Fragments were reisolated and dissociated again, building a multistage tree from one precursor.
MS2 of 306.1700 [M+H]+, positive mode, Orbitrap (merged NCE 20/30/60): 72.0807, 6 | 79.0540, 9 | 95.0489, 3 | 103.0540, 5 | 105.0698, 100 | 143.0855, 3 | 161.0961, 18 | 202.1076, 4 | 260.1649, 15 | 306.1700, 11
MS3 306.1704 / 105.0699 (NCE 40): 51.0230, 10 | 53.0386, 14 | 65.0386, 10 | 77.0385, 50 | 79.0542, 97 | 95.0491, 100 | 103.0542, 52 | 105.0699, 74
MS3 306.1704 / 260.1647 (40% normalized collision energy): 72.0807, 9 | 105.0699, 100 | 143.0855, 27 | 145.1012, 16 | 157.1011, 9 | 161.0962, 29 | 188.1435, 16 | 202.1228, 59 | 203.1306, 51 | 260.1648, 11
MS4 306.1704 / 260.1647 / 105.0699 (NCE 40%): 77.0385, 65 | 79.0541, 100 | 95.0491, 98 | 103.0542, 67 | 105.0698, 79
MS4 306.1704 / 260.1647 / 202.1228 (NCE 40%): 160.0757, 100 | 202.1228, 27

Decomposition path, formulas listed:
C17H24NO4+, minus C9H15NO4 gives C8H9+
C17H24NO4+, minus CH2O2 gives C16H22NO2+, minus C8H13NO2 gives C8H9+
C17H24NO4+, minus CH2O2 gives C16H22NO2+, minus C3H6O gives C13H16NO+
Formula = C17H23NO4
Smiles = CCCN(Cc1ccc(C)cc1)C(=O)C1CCC(C(=O)O)O1
